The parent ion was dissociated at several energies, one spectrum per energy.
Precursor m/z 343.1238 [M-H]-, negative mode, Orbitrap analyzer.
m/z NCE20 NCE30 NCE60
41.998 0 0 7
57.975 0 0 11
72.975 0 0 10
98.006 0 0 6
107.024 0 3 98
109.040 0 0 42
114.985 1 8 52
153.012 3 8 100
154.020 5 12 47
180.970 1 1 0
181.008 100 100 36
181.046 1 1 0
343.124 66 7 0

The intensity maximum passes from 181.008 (C7H5N2O2S-) at low energy to 153.012 (C6H5N2OS-) at high energy.
{"fragments": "181.008 C7H5N2O2S-; 154.020 C6H6N2OS-; 153.012 C6H5N2OS-; 109.040 C5H5N2O-; 107.024 C5H3N2O-; 57.975 CNS-", "formula": "C17H20N4O2S", "smiles": "Cc1cc(=O)nc(SCC(=O)N2CCN(c3ccccc3)CC2)[nH]1"}
